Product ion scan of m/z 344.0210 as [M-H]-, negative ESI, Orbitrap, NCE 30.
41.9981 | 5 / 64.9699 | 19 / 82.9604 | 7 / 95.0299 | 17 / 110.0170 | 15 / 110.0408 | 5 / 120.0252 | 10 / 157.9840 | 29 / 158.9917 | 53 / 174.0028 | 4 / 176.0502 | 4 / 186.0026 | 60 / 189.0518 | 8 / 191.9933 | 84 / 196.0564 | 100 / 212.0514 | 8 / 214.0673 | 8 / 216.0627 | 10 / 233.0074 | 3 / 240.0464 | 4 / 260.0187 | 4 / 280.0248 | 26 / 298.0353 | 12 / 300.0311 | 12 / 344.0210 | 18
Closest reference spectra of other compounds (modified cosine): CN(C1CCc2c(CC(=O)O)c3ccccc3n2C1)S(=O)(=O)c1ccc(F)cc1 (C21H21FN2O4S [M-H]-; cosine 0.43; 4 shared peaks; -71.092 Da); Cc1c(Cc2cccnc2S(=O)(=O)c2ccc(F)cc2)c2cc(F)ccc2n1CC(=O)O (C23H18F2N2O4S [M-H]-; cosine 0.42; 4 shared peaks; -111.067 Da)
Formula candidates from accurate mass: C14H10F3NO4S (0.0 ppm), C10H16ClNO8S (-0.7 ppm), C8H11F3N5O3PS (+3.0 ppm), C16H12Cl2F3N (-4.7 ppm); 54 CHNOPSFCl formulas within 5 ppm
Proposed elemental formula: C14H10F3NO4S
Can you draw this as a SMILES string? O=C(O)c1ccc(F)c(CNS(=O)(=O)c2ccc(F)cc2F)c1
